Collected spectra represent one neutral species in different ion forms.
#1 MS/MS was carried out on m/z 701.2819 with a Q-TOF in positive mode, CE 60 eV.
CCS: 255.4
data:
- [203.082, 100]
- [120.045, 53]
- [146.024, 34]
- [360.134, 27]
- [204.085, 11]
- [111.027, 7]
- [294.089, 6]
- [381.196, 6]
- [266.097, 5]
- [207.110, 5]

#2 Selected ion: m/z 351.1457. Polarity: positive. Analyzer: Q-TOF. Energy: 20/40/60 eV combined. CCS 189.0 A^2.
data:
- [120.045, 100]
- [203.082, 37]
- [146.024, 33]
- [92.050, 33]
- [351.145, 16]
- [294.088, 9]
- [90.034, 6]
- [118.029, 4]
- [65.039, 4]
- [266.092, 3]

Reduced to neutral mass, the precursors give 350.1373 from 701.2819 as [2M+H]+, 350.1384 from 351.1457 as [M+H]+.
{"formula": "C19H18N4O3", "fragments": "from the [M+H]+ precursor, 294.088 C16H12N3O3+; 203.082 C11H11N2O2+; 146.024 C8H4NO2+; 120.045 C7H6NO+; 92.050 C6H6N+", "name": "3-cyclopropyl-1-[4-(3-oxo-1,2,3,4-tetrahydroquinoxaline-1-carbonyl)phenyl]urea", "smiles": "O=C1CN(C(=O)c2ccc(NC(=O)NC3CC3)cc2)c2ccccc2N1"}
